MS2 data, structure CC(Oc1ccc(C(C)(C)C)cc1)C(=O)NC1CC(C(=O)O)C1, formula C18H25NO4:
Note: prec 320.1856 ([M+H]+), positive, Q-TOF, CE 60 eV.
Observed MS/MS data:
70.0651 (30%) [C4H8N+] 77.0387 (31%) [C6H5+] 79.0542 (19%) [C6H7+] 91.0547 (100%) [C7H7+] 98.0604 (76%) [C5H8NO+] 105.0702 (95%) [C8H9+] 117.0701 (24%) [C9H9+] 124.0764 (20%) [C7H10NO+].
CCS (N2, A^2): 187.8
